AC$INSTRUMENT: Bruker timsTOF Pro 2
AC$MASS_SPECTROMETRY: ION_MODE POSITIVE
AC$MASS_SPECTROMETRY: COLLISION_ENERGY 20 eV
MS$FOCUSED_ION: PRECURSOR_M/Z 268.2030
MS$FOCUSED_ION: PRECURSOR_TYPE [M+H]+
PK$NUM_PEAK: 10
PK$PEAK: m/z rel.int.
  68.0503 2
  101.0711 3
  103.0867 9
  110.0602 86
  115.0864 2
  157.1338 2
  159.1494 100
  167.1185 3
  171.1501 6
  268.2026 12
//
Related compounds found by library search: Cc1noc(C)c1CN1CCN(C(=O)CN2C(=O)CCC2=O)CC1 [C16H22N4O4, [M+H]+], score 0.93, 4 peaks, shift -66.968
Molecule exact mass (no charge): 267.1947
Predicted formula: C14H25N3O2
Fragment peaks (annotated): 171.1501 C9H19N2O+; 167.1185 C9H15N2O+; 159.1494 C8H19N2O+; 110.0602 C6H8NO+; 103.0867 C4H11N2O+
Top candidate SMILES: Cc1noc(C)c1CN(CC)CC(=O)NC(C)(C)C
